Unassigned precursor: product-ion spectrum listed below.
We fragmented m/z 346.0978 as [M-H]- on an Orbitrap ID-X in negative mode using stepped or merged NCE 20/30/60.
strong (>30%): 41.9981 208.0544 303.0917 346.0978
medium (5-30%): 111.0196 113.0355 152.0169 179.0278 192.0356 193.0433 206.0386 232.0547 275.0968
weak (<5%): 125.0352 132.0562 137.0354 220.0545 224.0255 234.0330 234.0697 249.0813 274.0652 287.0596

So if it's [M-H]-, the molecule itself is 346.0978 + 1.0073 = 347.1051 Da.
The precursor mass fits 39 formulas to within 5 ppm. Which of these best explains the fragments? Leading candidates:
C15H17N5O3S -0.4 ppm, 99%
C9H16F3N5O6 -0.6 ppm, 98%
C12H15F2N5O5 +2.7 ppm, 99%
C12H18FN5O4S -3.7 ppm, 100%
Coverage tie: C15H17N5O3S and C12H18FN5O4S. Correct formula C15H17N5O3S, mass error -0.4 ppm, RDBE 10.
Top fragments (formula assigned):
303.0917 C14H15N4O2S-, loss of isocyanic acid (CHNO)
275.0968 C13H15N4OS-, loss of C2HNO2
208.0544 C9H10N3OS-, loss of C6H6N2O2
193.0433 C9H9N2OS-, loss of C6H7N3O2
179.0278 C8H7N2OS-, loss of C7H9N3O2
111.0196 C4H3N2O2-, loss of C11H13N3OS
41.9981 CNO-, loss of C14H16N4O2S; cyanate
The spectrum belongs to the C15H17N5O3S compound Cc1sc2nc(CN3CCN4C(=O)NC(=O)C4C3)[nH]c(=O)c2c1C.
